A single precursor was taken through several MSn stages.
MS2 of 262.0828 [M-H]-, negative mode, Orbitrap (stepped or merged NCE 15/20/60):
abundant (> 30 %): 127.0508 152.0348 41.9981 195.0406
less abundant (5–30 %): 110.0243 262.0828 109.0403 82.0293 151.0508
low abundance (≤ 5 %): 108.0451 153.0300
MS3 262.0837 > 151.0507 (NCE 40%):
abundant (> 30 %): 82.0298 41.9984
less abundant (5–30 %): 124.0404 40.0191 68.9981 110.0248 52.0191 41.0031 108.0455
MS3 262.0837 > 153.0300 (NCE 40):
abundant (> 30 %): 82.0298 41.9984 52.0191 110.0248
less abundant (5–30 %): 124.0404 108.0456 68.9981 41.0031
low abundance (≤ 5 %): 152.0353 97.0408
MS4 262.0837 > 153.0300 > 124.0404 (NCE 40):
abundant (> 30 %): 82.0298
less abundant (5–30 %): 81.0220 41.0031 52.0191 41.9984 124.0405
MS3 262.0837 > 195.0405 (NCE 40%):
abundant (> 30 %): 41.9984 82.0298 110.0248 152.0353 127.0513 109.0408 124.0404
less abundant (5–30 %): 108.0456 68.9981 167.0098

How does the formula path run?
C12H12N3O4- -(C5H5NO2)-> C7H7N2O2-
C12H12N3O4- -(C6H7NO)-> C6H5N2O3-
formula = C12H13N3O4
smiles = O=C1CCC(NC(=O)c2conc2C2CC2)C(=O)N1
name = 3-cyclopropyl-N-(2,6-dioxopiperidin-3-yl)-1,2-oxazole-4-carboxamide
